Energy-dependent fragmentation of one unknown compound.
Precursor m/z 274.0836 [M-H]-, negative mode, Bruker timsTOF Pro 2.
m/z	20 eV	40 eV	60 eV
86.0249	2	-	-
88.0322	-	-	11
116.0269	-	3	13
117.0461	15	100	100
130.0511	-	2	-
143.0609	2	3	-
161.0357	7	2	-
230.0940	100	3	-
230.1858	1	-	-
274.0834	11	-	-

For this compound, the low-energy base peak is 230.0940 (C12H12N3O2-) and the high-energy base peak is 117.0461 (C7H5N2-).
Annotated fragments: 230.0940 C12H12N3O2-; 117.0461 C7H5N2-
Formula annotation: C13H13N3O4
SMILES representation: O=C(O)C1COCCN1C(=O)c1n[nH]c2ccccc12
